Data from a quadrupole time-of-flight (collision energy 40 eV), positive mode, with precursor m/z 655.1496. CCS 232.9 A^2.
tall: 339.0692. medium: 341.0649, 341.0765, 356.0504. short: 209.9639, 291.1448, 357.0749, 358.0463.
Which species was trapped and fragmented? [2M+Na]+
Formula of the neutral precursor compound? C14H15ClF2N2O2
